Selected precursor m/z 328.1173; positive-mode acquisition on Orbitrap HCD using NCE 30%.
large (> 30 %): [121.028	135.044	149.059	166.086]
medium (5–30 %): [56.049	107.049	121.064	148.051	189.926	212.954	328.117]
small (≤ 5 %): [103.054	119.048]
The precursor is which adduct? [M+H]+
Mass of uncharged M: 327.1107
Possible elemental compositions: C12H18N5O4P (+1.2 ppm), C18H17NO5 (-2.0 ppm), C19H18FNOS (+2.2 ppm), C11H14FN7O4 (+2.7 ppm), C12H23Cl2N3O3 (-5.0 ppm); 27 CHNOPSFCl formulas within 5 ppm
What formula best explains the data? C18H17NO5
Product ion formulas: 166.086 C9H12NO2+, 149.059 C9H9O2+, 135.044 C8H7O2+
Name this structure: N-(2,3-dihydro-1,4-benzodioxin-2-ylmethyl)-2,3-dihydro-1,4-benzodioxine-2-carboxamide
Connectivity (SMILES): O=C(NCC1COc2ccccc2O1)C1COc2ccccc2O1
